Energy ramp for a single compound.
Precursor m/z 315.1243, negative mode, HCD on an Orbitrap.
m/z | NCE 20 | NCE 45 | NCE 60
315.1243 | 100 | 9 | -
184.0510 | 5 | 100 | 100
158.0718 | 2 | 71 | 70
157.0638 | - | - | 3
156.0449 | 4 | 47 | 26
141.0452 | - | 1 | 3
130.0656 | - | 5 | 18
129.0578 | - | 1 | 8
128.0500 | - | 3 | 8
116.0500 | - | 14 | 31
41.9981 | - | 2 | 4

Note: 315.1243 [C19H15N4O-] is the top peak at low CE, replaced by 184.0510 [C10H6N3O-] once the energy is high.
Adduct: [M-H]-
Fragments: 184.0510 C10H6N3O-, 158.0718 C9H8N3-, 156.0449 C10H6NO-, 130.0656 C9H8N-, 116.0500 C8H6N-
Formula: C19H16N4O
Smiles: O=C(Cn1ccc2ccccc21)Nc1ccc(-c2ccn[nH]2)cc1
